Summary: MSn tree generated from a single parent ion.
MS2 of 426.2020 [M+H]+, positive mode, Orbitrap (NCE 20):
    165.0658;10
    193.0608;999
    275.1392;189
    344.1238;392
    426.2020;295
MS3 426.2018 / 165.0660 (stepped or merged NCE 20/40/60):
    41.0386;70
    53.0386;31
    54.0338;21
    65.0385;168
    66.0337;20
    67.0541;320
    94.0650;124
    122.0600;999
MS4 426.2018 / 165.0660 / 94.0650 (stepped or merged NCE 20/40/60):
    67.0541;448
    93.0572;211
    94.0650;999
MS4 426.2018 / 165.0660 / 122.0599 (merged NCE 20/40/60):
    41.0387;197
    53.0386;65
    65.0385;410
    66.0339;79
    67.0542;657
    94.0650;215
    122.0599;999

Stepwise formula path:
C23H28N3O5+, minus C15H19NO3 gives C8H9N2O2+, minus C2HNO2 gives C6H8N+
C23H28N3O5+, minus C15H19NO3 gives C8H9N2O2+, minus CHNO gives C7H8NO+
Q: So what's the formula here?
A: C23H27N3O5
Q: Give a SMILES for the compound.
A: O=C(Cn1c2c(c(=O)n(C3CCCCC3)c1=O)CCC2)Nc1ccc2c(c1)OCCO2
